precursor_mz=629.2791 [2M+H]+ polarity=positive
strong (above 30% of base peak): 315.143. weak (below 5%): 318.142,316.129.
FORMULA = C14H17F3N4O
FRAGMENTS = 315.143 C14H18F3N4O+
RDBE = 7
INSTRUMENT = Bruker timsTOF Pro 2
COLLISION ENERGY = 20 eV
CCS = 229.8
